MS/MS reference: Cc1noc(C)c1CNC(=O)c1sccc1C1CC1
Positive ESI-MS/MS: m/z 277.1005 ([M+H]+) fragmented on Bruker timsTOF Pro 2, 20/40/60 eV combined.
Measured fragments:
110.060 100 C6H8NO+
151.022 92 C8H7OS+
123.027 91 C7H7S+
168.048 90 C8H10NOS+
277.101 64 C14H17N2O2S+
68.050 46 C4H6N+
79.055 25
98.060 24 C5H8NO+
77.039 14
97.011 11 C5H5S+
82.065 10 C5H8N+
140.017 9 C6H6NOS+
CCS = 165.6
